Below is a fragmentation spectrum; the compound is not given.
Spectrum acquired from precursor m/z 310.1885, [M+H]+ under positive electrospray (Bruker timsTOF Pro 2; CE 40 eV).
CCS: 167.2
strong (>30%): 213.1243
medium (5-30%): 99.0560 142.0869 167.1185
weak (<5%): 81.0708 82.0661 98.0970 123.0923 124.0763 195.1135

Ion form [M+H]+; neutral M computed as 310.1885 - 1.0073 = 309.1812.
Tolerance 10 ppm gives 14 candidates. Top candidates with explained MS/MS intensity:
C11H24FN5O4 0.0 ppm, 100%
C14H23N5O3 +3.7 ppm, 100%
C19H23N3O -9.3 ppm, 95%
Fragment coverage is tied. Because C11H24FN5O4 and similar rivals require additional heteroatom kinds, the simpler C14H23N5O3 is chosen (+3.7 ppm; RDBE 6).
How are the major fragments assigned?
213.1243 C10H17N2O3+, loss of C4H7N3
167.1185 C9H15N2O+, loss of C5H9N3O2
142.0869 C7H12NO2+, loss of C7H12N4O
99.0560 C4H7N2O+, loss of C10H17N3O2
98.0970 C6H12N+, loss of C8H12N4O3
Parts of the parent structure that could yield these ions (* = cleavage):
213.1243 *CCNC(=O)N1CCC(C)(C(=O)O)CC1
167.1185 *CCNC(=O)N1CCC(*)(C)CC1
142.0869 *N1CCC(C)(C(=O)O)CC1
98.0970 *N1CCC(*)(C)CC1
Taken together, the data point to 1-{[2-(3-ethyl-4H-1,2,4-triazol-4-yl)ethyl]carbamoyl}-4-methylpiperidine-4-carboxylic acid (C14H23N5O3; CCc1nncn1CCNC(=O)N1CCC(C)(C(=O)O)CC1).
